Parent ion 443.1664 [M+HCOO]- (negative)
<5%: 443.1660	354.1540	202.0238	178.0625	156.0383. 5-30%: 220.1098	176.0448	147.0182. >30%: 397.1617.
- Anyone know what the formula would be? C17H21F3N6O2
- Interpreted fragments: 397.1617 C17H20F3N6O2-, 202.0238 C7H3F3N3O-, 176.0448 C6H5F3N3-, 147.0182 C5H2F3N2-
- Proposed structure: C(NC(=O)NC1CCOC1c1cnn(C(C)C)c1)c1cnc(C(F)(F)F)nc1
- Which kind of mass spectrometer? Bruker timsTOF Pro 2
- Energy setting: 20/40/60 eV combined
- CCS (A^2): 201.5
